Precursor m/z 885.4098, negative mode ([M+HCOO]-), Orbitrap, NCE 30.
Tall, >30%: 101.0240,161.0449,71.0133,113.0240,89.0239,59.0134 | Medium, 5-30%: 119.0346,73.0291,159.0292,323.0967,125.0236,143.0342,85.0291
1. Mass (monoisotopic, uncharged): 840.4144
2. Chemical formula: C42H64O17
3. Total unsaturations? 11
4. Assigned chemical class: Organooxygen compounds / Carbohydrates and carbohydrate conjugates
5. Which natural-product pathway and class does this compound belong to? Terpenoids > Steroids
6. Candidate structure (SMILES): COC1CC(OC2CCC3(C)C(CCC45CCC(C6=CC(=O)OC6)C(C)(CCC43)C5=O)C2)OC(C)C1OC1OC(COC2OC(CO)C(O)C(O)C2O)C(O)C(O)C1O
7. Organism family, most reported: Apocynaceae
